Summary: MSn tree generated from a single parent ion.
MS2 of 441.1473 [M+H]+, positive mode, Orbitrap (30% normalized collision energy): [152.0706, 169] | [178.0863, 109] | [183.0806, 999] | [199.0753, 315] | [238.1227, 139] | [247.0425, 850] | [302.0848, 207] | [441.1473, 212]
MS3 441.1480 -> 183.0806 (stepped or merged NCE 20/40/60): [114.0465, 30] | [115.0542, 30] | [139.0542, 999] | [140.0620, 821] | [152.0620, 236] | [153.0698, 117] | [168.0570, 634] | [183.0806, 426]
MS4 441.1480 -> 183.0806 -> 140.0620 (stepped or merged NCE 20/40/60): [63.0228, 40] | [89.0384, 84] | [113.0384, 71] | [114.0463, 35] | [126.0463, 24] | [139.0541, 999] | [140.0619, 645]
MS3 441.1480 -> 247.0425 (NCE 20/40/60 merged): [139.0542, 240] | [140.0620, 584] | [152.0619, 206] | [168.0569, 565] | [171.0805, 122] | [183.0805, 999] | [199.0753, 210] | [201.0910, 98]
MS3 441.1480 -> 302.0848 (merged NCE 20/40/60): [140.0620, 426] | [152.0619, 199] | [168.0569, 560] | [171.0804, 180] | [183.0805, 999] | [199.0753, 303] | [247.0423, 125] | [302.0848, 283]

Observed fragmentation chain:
C23H25N2O5S+ -(C10H14N2O4S)-> C13H11O+ -(C2H3O)-> C11H8+
C23H25N2O5S+ -(C10H14N2O2)-> C13H11O3S+
C23H25N2O5S+ -(C7H9NO2)-> C16H16NO3S+
Give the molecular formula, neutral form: C23H24N2O5S
Molecular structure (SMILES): COc1ccc(-c2ccc(S(=O)(=O)N3CC(Oc4cc(C)n(C)c(=O)c4)C3)cc2)cc1
